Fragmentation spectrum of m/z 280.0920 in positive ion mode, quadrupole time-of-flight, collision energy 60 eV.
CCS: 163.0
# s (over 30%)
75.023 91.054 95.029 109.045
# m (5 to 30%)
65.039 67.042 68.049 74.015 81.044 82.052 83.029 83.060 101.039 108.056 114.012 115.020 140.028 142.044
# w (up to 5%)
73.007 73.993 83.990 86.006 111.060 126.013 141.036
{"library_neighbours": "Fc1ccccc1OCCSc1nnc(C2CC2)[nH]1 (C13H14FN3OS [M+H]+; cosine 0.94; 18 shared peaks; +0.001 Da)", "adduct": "[M+H]+", "neutral_mass": "279.0842", "candidate_formulas": "C5H16ClF2N7S (+1.0 ppm), C13H14FN3OS (+2.0 ppm), C7H16F3N3O3S (-6.2 ppm), C13H9N7O (-7.6 ppm), C7H14ClF4N5 (-9.5 ppm); 32 CHNOPSFCl formulas within 10 ppm", "formula": "C13H14FN3OS", "rdbe": "8", "smiles": "Fc1cccc(OCCSc2nnc(C3CC3)[nH]2)c1"}
